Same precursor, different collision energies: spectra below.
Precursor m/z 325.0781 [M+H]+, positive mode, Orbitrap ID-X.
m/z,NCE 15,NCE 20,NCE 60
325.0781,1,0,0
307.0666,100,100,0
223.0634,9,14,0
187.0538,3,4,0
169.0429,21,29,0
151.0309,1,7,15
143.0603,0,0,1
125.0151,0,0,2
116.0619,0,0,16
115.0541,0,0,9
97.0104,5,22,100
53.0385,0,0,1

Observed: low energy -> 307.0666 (C15H16ClN2OS+) base peak; high energy -> 97.0104 (C5H5S+) base peak.
{"fragments": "307.0666 C15H16ClN2OS+; 223.0634 C11H12ClN2O+; 169.0429 C7H9N2OS+; 151.0309 C9H8Cl+; 116.0619 C9H8+; 97.0104 C5H5S+", "formula": "C15H17ClN2O2S", "smiles": "c1c(Cl)cccc1C(O)CCNC(=O)NCc1cccs1", "name": "1-(3-(3-chlorophenyl)-3-hydroxypropyl)-3-(thiophen-2-ylmethyl)urea"}
